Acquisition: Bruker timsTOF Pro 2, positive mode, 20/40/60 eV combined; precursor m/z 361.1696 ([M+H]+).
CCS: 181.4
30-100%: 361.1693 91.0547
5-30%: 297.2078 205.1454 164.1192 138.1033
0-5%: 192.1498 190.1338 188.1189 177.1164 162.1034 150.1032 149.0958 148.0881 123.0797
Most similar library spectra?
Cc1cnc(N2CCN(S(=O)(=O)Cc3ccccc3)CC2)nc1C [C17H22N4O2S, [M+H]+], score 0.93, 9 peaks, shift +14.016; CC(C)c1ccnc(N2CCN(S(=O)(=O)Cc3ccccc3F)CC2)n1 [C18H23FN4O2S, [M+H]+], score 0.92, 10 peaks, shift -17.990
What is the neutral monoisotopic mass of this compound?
360.1620
Possible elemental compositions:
C18H24N4O2S (+0.9 ppm), C13H27F3N4S2 (-1.7 ppm), C13H19F3N8O (-3.0 ppm), C13H25ClN8S (+3.3 ppm), C14H20N10S (+8.4 ppm); 74 CHNOPSFCl formulas within 10 ppm
Empirical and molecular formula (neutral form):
C18H24N4O2S
Product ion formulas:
205.1454 C11H17N4+; 164.1192 C9H14N3+; 138.1033 C7H12N3+; 91.0547 C7H7+
Are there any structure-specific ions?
91.0547 = benzyl/tropylium
Identify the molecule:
2-(4-phenylmethanesulfonylpiperazin-1-yl)-4-(propan-2-yl)pyrimidine
What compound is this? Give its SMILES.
CC(C)c1ccnc(N2CCN(S(=O)(=O)Cc3ccccc3)CC2)n1
